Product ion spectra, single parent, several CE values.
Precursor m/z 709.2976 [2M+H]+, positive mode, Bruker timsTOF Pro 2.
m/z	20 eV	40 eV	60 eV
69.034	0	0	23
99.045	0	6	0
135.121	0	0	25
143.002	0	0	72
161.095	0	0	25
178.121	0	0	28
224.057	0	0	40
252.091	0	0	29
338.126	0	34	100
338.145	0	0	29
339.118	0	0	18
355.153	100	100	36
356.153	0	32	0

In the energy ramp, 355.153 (C16H24ClN4O3+) starts as the base peak and 338.126 (C16H21ClN3O3+) ends as it.
{"fragments": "355.153 C16H24ClN4O3+, 338.126 C16H21ClN3O3+, 252.091 C12H15ClN3O+, 178.121 C11H16NO+, 161.095 C11H13O+, 69.034 C4H5O+", "formula": "C16H23ClN4O3", "smiles": "Cn1ncc(Cl)c1C(=O)N1CCC(CC2OCCC2C(N)=O)CC1"}
